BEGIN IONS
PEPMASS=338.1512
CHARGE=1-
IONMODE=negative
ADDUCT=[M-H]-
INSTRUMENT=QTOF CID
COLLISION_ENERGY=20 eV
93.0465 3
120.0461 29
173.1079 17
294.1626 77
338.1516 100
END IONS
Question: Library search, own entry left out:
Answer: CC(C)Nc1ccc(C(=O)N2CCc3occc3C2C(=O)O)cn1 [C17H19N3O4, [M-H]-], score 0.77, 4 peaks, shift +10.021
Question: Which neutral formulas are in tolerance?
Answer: C19H21N3O3 (+0.5 ppm), C12H18FN9O2 (+5.1 ppm), C9H19F6N7 (-6.3 ppm), C16H31Cl2NS (+9.0 ppm); 45 CHNOPSFCl formulas within 10 ppm
Question: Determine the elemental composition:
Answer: C19H21N3O3
Question: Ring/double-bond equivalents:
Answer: 11
Question: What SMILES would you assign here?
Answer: O=C(O)c1ccc(C(=O)NCC2CCN(c3ccncc3)CC2)cc1
